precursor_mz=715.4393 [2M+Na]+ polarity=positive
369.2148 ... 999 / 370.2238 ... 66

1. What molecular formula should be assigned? C20H30N2O3
2. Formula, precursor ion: C40H60N4NaO6+
3. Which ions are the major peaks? 369.2148 C20H30N2NaO3+
4. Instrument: Bruker timsTOF Pro 2
5. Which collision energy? 20 eV
6. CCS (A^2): 265.2
